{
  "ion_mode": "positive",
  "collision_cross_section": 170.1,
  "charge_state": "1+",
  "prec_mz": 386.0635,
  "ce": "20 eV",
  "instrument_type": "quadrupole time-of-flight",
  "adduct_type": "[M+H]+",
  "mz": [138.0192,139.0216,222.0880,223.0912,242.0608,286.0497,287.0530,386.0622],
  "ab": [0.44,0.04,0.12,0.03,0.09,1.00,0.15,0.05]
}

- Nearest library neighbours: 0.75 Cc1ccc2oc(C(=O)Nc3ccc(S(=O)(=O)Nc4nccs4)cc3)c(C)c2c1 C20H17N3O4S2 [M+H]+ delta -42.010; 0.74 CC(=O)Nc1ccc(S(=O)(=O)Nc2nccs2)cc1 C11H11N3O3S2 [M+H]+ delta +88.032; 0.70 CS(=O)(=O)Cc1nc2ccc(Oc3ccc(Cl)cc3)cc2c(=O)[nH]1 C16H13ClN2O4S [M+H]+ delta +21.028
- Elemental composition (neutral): C12H14F3N3O6S
- Which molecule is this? 2,2,2-trifluoroethyl 4-[(5-carbamoylfuran-2-yl)sulfonyl]piperazine-1-carboxylate
- Tentative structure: NC(=O)c1ccc(S(=O)(=O)N2CCN(C(=O)OCC(F)(F)F)CC2)o1
